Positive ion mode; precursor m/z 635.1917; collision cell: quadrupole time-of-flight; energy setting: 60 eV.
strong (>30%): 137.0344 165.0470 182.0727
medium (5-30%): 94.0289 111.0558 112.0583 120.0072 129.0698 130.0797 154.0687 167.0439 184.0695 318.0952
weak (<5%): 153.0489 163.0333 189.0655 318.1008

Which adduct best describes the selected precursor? [2M+H]+
What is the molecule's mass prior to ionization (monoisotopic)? 317.0931
Assigned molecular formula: C16H16ClN3O2
State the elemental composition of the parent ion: C32H33Cl2N6O4+
What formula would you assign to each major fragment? 182.0727 C10H13ClN+; 165.0470 C10H10Cl+; 137.0344 C6H5N2O2+
Assigned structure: Clc1cccc(C2(CNC(=O)c3cc(C(N)=O)c[nH]3)CC2)c1
Can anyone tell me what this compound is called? N2-{[1-(3-chlorophenyl)cyclopropyl]methyl}-1H-pyrrole-2,4-dicarboxamide
